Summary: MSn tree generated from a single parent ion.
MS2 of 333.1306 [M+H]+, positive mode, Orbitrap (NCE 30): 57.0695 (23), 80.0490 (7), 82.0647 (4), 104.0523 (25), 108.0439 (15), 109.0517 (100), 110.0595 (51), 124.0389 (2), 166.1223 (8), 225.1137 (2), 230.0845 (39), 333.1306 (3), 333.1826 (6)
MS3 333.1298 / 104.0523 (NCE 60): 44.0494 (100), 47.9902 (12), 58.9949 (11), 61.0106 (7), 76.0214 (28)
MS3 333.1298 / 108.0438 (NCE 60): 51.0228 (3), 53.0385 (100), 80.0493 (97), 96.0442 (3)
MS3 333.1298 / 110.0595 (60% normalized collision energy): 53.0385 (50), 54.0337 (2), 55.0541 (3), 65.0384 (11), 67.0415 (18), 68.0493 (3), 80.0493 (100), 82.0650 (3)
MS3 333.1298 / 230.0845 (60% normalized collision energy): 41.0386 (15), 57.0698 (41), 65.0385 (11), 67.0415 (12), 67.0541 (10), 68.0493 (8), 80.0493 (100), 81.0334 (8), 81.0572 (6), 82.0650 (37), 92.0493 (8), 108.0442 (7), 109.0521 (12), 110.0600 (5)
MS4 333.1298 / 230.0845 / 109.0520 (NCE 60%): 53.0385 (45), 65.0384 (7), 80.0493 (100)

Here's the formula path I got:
C14H25N2O3S2+, minus C10H15NO3S gives C4H10NS+
C14H25N2O3S2+, minus C8H19NO2S2 gives C6H6NO+
C14H25N2O3S2+, minus C8H17NO2S2 gives C6H8NO+
C14H25N2O3S2+, minus C4H9NS gives C10H16NO3S+, minus C4H9O2S gives C6H7NO+
FORMULA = C14H24N2O3S2
SMILES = CC(C)CS(=O)(=O)NCC(c1ccoc1)N1CCSCC1
